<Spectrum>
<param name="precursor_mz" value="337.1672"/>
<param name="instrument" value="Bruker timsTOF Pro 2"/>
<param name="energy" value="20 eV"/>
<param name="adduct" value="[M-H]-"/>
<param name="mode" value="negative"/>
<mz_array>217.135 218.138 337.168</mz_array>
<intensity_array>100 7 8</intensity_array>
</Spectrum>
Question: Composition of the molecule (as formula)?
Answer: C19H22N4O2
Question: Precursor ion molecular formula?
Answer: C19H21N4O2-
Question: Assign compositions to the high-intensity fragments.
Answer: 217.135 C13H17N2O-
Question: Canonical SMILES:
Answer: N1(C(=O)Nc2cccnc2)CCCCC1CNC(=O)c1ccccc1
